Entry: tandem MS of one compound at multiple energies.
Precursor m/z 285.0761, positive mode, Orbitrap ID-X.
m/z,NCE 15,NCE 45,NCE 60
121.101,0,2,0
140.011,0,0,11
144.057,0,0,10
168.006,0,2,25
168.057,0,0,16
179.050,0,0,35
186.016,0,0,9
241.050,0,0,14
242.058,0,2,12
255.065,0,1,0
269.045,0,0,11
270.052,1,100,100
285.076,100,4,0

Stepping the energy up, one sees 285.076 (C16H13O5+) lose its lead to 270.052 (C15H10O5+).
1. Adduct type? [M+H]+
2. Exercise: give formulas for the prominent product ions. 270.052 C15H10O5+, 269.045 C15H9O5+, 242.058 C14H10O4+, 241.050 C14H9O4+
3. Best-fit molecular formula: C16H12O5
4. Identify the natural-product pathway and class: Shikimates and Phenylpropanoids / Flavonoids / Flavones
5. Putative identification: Wogonin
6. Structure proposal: c1ccc(-c2cc(=O)c3c(O)cc(O)c(OC)c3o2)cc1
